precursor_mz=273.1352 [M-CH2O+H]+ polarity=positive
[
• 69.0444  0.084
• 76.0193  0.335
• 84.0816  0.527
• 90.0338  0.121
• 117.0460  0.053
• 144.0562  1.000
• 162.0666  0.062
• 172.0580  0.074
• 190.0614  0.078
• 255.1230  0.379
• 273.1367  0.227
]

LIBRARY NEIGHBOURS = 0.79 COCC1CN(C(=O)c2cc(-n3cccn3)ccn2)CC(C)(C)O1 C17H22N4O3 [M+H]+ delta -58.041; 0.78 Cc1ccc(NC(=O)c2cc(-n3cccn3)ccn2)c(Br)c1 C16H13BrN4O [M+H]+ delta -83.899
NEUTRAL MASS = 302.1379
FORMULA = C15H18N4O3
FRAGMENTS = 144.0562 C8H6N3+, 117.0460 C7H5N2+, 90.0338 C6H4N+, 84.0816 C5H10N+, 76.0193 C5H2N+, 69.0444 C3H5N2+
NAME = [(2S,4R)-4-methoxy-1-[4-(1H-pyrazol-1-yl)pyridine-2-carbonyl]pyrrolidin-2-yl]methanol
SMILES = O=C(c1cc(-n2cccn2)ccn1)N1CC(OC)CC1CO
INSTRUMENT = Bruker timsTOF Pro 2
COLLISION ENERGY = 20/40/60 eV combined
CCS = 162.0
